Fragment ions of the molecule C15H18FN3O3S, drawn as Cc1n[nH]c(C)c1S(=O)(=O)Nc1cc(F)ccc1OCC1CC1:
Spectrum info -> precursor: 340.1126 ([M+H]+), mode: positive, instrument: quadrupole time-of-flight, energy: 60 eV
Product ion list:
Medium (5 to 30%):
111.025 127.043 138.036
Tall (over 30%):
95.061 96.069 97.076 98.041 126.036
